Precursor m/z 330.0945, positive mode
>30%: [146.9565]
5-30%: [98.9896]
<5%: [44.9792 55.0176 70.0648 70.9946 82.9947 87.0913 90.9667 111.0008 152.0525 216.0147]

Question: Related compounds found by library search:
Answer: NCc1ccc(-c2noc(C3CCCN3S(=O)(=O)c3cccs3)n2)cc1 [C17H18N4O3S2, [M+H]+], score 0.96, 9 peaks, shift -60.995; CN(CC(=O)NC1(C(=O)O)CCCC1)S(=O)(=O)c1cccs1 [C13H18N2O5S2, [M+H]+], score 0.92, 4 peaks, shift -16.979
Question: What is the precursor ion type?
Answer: [M+H]+
Question: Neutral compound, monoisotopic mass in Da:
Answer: 329.0868
Question: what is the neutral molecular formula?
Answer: C13H19N3O3S2
Question: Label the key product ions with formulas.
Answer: 216.0147 C8H10NO2S2+; 146.9565 C4H3O2S2+; 82.9947 C4H3S+
Question: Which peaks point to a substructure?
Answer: 70.0648 = pyrrolinium (proline/pyrrolidine immonium)
Question: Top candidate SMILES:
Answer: O=C(C1CCCN1S(=O)(=O)c1cccs1)N1CCNCC1
Question: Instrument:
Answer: Orbitrap ID-X
Question: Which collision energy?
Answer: NCE 60%
